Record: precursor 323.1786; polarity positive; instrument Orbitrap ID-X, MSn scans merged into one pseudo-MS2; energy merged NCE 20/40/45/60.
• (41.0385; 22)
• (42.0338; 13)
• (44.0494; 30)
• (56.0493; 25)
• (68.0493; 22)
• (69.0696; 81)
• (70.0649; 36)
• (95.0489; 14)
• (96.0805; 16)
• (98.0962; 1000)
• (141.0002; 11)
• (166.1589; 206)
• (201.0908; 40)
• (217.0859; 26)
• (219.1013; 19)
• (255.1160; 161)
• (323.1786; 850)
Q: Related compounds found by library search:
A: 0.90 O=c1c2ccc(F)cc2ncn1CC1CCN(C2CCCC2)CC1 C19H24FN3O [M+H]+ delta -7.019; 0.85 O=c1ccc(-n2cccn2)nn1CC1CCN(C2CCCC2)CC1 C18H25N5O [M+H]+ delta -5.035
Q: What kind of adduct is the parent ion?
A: [M+H]+
Q: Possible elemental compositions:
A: C17H26N2O2S (-0.5 ppm), C17H23F5 (-2.1 ppm), C12H21F3N6O (-4.9 ppm); 14 CHNOPSFCl formulas within 5 ppm
Q: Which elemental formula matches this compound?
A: C17H26N2O2S
Q: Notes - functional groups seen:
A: tertiary amine; sulfonamide; benzene ring; piperidine
Q: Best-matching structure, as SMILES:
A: O=S(=O)(NCC1CCN(C2CCCC2)CC1)c1ccccc1
